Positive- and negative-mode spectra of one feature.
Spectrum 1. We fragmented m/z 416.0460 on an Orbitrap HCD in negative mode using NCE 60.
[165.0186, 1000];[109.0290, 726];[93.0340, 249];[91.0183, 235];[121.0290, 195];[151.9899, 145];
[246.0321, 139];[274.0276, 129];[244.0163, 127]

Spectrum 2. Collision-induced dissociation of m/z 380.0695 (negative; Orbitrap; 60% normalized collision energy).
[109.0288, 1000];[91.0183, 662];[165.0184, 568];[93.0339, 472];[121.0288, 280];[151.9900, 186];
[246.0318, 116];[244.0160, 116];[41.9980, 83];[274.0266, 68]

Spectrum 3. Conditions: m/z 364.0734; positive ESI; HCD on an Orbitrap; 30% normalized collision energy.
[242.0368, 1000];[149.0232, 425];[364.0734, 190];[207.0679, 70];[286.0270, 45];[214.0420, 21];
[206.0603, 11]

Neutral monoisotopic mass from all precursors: 381.0766 from 416.0460 as [M+Cl]-; 381.0768 from 380.0695 as [M-H]-; 381.0767 from 364.0734 as [M+H-H2O]+.
formula: C21H16ClNO4
fragments: from the [M+H-H2O]+ precursor, 286.0270 C15H9ClNO3+, 242.0368 C14H9ClNO+, 207.0679 C14H9NO+, 149.0232 C8H5O3+
smiles: O=C(Nc1ccc(Cl)cc1C(O)c1ccccc1)c1ccc2c(c1)OCO2
